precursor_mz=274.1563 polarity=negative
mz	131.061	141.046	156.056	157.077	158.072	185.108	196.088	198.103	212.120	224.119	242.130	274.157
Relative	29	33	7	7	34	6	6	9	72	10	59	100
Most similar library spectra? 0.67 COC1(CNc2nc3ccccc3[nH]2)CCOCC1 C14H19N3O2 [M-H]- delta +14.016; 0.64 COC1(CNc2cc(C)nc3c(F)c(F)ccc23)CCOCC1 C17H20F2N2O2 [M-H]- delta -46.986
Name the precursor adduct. [M-H]-
Provide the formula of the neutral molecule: C15H21N3O2
Proposed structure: COCC(C)(CCO)Nc1ncnc2c(C)cccc12
MS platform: Bruker timsTOF Pro 2
Collision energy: stepped 20/40/60 eV
CCS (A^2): 167.5
